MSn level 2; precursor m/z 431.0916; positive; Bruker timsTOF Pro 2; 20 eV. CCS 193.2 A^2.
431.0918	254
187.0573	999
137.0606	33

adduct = [M+H]+
neutral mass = 430.0833
formula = C18H20F2N2O4S2
smiles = COc1cc(CSc2ccc(S(=O)(=O)N3CCCC3)cn2)ccc1OC(F)F
